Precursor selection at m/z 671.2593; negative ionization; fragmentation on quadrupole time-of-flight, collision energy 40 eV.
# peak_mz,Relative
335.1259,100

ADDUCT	[2M-H]-
FORMULA	C17H16N6O2
